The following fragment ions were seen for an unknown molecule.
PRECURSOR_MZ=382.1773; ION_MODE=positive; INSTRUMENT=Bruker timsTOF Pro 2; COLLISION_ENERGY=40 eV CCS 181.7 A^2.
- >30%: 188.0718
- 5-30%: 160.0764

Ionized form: [M+H]+
Exact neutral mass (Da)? 381.1689
Give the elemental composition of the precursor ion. C21H24N3O4+
Annotate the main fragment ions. 188.0718 C11H10NO2+, 160.0764 C10H10NO+
What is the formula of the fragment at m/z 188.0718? C11H10NO2+
The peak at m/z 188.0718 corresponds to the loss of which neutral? C10H14N2O2
Q: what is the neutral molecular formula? C21H23N3O4
Sum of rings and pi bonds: 12
Structural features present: amide, lactam, benzene ring, piperidine, furan
Any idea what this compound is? N-[1-(furan-2-carbonyl)piperidin-4-yl]-4-(2-oxopyrrolidin-1-yl)benzamide
Top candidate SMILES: C(=O)(NC1CCN(C(=O)c2ccco2)CC1)c1ccc(N2CCCC2=O)cc1
